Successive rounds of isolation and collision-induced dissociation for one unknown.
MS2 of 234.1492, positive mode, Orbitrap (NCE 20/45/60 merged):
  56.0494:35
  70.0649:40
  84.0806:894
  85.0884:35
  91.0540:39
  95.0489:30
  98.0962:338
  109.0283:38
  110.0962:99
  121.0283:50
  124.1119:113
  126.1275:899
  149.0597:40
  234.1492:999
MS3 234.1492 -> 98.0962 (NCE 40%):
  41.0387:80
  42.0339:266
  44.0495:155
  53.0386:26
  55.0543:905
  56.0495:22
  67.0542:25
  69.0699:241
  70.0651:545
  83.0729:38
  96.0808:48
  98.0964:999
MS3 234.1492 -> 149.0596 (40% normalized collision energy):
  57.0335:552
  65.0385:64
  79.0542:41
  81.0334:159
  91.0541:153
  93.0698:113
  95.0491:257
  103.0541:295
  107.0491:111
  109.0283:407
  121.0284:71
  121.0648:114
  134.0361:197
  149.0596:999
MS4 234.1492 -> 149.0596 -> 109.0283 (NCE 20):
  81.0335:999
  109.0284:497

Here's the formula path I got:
C14H20NO2+ -(C8H8O2)-> C6H12N+
C14H20NO2+ -(C5H11N)-> C9H9O2+ -(C3H4)-> C6H5O2+
1. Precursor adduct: [M+H]+
2. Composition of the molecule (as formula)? C14H19NO2
3. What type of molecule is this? Benzo-1,4-dioxanes
4. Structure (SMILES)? C1CCCN(CC2COc3ccccc3O2)C1
5. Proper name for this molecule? Piperoxan
